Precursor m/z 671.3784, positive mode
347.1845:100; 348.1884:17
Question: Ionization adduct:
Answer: [2M+Na]+
Question: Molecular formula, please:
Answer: C19H24N4O
Question: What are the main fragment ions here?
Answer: 347.1845 C19H24N4NaO+
Question: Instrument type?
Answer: Bruker timsTOF Pro 2
Question: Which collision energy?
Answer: 60 eV
Question: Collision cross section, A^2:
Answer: 261.3
